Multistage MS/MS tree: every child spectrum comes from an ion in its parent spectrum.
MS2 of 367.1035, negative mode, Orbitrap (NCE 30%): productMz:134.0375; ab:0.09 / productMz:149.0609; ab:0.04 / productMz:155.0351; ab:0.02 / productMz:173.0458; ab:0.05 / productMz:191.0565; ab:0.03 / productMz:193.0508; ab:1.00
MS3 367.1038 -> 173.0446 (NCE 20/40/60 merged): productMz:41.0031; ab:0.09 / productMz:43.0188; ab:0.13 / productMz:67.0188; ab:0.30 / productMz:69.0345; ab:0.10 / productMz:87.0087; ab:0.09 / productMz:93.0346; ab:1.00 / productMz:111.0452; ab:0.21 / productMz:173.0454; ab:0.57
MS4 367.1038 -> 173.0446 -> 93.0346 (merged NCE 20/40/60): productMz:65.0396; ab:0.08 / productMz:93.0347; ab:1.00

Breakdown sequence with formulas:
C17H19O9- -(C10H10O4)-> C7H9O5- -(CH4O4)-> C6H5O-
- Adduct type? [M-H]-
- What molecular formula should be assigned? C17H20O9
- Identify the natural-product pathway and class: Shikimates and Phenylpropanoids / Phenylpropanoids (C6-C3) / Cinnamic acids and derivatives
- Write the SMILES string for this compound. COc1cc(C=CC(=O)OC2CC(O)(C(=O)O)CC(O)C2O)ccc1O
- Compound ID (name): 3-Feruloylquinic acid
- What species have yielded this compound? Coffea canephora, Artemisia annua, among others
